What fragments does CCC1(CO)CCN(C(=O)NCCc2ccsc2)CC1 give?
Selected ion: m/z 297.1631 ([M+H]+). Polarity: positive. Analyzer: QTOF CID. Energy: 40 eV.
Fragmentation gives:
Abundant (>30%) | 144.139 [C8H18NO+], 126.128 [C8H16N+], 84.081 [C5H10N+], 111.027 [C6H7S+]
Less abundant (5-30%) | 109.102 [C8H13+], 97.102 [C7H13+], 114.056, 170.118 [C9H16NO2+], 67.055 [C5H7+], 70.065 [C4H8N+], 110.097 [C7H12N+], 98.099, 81.070 [C6H9+], 124.113 [C8H14N+], 69.070 [C5H9+], 88.040, 140.108 [C8H14NO+], 83.086 [C6H11+], 96.081 [C6H10N+]
Low abundance (<5%) | 95.086 [C7H11+]
